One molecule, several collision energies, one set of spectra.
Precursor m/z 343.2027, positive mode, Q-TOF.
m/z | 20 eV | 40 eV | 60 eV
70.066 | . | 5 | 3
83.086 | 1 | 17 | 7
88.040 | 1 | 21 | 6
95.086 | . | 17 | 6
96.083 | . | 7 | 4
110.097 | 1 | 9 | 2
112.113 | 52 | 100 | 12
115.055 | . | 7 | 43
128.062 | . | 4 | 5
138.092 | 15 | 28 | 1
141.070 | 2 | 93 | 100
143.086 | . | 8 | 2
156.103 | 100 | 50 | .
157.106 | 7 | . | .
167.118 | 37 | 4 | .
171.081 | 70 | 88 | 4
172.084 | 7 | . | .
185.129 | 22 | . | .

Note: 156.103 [C8H14NO2+] is the top peak at low CE, replaced by 141.070 [C11H9+] once the energy is high.
Adduct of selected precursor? [M+H]+. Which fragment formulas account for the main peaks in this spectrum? 185.129 C9H17N2O2+, 171.081 C12H11O+, 167.118 C9H15N2O+, 156.103 C8H14NO2+, 141.070 C11H9+, 138.092 C8H12NO+, 115.055 C9H7+, 112.113 C7H14N+. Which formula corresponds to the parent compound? C20H26N2O3. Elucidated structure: c1ccc2c(CNC(=O)N3CCCC(C)(O)CC3)c(OC)ccc2c1.
